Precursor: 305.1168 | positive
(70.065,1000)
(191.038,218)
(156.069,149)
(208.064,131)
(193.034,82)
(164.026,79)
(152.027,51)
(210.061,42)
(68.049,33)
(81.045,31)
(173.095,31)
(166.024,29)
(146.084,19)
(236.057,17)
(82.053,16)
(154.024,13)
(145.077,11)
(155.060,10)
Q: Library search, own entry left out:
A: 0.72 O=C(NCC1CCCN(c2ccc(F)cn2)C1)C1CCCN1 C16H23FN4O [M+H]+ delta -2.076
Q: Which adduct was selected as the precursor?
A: [M+H]+
Q: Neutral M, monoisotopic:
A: 304.1091
Q: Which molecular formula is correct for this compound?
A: C15H17ClN4O
Q: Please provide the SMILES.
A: Cc1c(NC(=O)C2CCCN2)cnn1-c1cccc(Cl)c1
Q: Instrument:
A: Bruker timsTOF Pro 2
Q: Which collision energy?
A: 40 eV
Q: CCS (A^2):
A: 178.6
